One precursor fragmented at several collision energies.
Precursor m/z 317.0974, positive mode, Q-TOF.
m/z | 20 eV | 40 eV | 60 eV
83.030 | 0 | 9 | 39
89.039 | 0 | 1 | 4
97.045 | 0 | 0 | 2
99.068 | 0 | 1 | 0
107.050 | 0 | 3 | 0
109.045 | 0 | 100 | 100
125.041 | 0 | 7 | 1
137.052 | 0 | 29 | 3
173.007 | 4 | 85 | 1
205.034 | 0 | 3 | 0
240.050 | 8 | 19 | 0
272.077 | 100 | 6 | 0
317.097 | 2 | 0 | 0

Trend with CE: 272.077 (C12H15FNO3S+) dominant early, 109.045 (C7H6F+) dominant late.
{"adduct": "[M+H]+", "fragments": "272.077 C12H15FNO3S+, 240.050 C11H11FNO2S+, 173.007 C7H6FO2S+, 109.045 C7H6F+", "formula": "C13H17FN2O4S", "smiles": "COC1CC(C(N)=O)N(S(=O)(=O)c2cc(C)ccc2F)C1"}
